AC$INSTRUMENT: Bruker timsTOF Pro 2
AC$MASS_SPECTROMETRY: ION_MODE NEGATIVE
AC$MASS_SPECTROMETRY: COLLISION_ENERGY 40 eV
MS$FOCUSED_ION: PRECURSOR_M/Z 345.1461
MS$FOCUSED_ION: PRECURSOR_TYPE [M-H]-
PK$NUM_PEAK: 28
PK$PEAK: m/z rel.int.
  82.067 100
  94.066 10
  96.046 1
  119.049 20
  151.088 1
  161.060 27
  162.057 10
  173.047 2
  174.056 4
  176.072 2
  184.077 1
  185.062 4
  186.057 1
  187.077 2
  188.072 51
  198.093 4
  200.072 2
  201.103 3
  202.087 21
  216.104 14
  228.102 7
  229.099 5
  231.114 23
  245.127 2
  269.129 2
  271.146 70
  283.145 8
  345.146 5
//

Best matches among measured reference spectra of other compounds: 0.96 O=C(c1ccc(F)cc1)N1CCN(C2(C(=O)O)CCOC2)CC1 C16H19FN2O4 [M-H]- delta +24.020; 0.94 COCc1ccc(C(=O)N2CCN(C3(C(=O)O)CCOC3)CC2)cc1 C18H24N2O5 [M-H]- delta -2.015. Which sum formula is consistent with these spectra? C18H22N2O5. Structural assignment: O=C(c1ccc2c(c1)COC2)N1CCN(C2(C(=O)O)CCOC2)CC1.
